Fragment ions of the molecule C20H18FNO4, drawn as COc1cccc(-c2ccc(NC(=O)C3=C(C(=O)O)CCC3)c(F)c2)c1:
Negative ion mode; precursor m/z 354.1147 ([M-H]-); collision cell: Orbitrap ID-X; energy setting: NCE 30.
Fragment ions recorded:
<pre>
	[216.0822,6]
	[260.1071,2]
	[275.0943,6]
	[276.1020,4]
	[288.1022,4]
	[290.1175,100]
	[310.1236,4]
</pre>
